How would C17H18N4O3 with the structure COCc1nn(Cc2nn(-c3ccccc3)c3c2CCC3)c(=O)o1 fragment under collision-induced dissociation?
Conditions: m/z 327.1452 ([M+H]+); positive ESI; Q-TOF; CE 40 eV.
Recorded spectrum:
ProductMz    Abundance    Annotation
197.108      100          C13H13N2+
183.092      2            C12H11N2+
182.087      3            C12H10N2+
170.097      5
169.076      3            C11H9N2+
168.076      2
157.089      7
156.081      13
130.066      4
117.058      4
104.050      4            C7H6N+
Collision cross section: 179.3
